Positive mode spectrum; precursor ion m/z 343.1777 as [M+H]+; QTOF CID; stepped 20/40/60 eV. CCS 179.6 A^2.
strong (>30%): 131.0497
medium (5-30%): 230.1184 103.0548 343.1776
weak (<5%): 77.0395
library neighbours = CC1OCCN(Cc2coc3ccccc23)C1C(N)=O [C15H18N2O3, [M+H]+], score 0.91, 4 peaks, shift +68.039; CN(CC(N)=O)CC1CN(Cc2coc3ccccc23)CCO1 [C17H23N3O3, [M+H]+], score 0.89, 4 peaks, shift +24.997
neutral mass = 342.1692
formula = C18H22N4O3
precursor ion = C18H23N4O3+
diagnostic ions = 77.0395 = phenyl
smiles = CCn1c(C2CC(OC)CN2Cc2coc3ccccc23)n[nH]c1=O
